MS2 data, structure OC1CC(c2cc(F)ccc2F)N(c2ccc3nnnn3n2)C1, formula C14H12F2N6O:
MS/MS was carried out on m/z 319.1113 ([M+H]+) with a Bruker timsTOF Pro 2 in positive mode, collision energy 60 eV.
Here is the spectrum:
strong (>30%): 127.0362 133.0454 151.0365
medium (5-30%): 79.0299 94.0407 122.0472 145.0458 160.0555 [C10H7FN+] 164.0448 170.0534 179.0550 [C10H7F2N+] 203.0550
CCS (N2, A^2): 171.2
